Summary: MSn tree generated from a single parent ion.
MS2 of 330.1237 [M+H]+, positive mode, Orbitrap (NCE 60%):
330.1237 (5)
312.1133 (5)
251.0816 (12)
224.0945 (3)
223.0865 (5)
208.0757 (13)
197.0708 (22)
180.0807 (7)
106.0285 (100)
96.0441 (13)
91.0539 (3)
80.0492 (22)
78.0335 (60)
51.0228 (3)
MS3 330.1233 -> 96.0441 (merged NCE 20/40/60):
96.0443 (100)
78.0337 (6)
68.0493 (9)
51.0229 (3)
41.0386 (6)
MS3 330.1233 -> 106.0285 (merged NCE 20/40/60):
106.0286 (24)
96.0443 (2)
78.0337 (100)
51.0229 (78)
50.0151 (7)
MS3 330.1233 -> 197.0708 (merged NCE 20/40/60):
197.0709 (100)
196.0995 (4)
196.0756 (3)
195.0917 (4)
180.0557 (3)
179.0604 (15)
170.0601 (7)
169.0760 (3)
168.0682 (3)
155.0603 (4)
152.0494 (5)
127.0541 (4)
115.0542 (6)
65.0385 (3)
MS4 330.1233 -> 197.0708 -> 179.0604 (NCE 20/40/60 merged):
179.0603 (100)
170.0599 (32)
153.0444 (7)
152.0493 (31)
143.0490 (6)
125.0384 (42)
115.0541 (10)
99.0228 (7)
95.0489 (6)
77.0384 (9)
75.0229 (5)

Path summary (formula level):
C20H16N3O2+ -(C14H12N2O)-> C6H4NO+
C20H16N3O2+ -(C8H7NO)-> C12H9N2O+ -(H2O)-> C12H7N2+
{"formula": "C20H15N3O2", "smiles": "O=C(Nc1ccc(N2Cc3ccccc3C2=O)cc1)c1cccnc1", "name": "N-[4-(1-oxo-1,3-dihydro-2H-isoindol-2-yl)phenyl]nicotinamide"}
